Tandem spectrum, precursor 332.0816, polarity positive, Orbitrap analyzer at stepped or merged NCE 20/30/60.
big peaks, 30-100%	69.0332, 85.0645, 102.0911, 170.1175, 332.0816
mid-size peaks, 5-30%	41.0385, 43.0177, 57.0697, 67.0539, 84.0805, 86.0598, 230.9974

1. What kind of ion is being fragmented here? [M+H]+
2. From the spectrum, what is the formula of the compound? C15H19Cl2NO3
3. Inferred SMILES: O=C(CCCOc1ccc(Cl)cc1Cl)NCC1CCCO1
4. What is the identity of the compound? 4-(2,4-dichlorophenoxy)-N-(oxolan-2-ylmethyl)butanamide
